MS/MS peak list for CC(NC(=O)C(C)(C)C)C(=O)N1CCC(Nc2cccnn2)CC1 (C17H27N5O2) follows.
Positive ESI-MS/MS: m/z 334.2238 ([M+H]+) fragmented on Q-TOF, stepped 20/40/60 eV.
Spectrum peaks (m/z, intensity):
(84.081) 13 (C5H10N+)
(96.056) 20 (C4H6N3+)
(128.108) 10 (C7H14NO+)
(162.103) 6 (C9H12N3+)
(179.130) 100 (C9H15N4+)
(334.224) 82 (C17H28N5O2+)
Collision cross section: 177.8
